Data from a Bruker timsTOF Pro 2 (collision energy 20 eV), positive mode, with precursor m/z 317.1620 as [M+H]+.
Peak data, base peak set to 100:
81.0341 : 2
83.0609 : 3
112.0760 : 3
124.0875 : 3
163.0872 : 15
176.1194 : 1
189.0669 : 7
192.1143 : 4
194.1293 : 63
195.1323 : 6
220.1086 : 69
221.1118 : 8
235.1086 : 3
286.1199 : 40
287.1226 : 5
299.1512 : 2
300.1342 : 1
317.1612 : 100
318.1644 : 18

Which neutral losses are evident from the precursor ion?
CH5N (methylamine) to 286.1199
Identify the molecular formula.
C16H20N4O3
Ring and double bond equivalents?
9
Substructures:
amide, lactam, furan, imidazole
Output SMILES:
CN1C(=O)CCC(C(=O)NCc2ccoc2)C1c1nccn1C
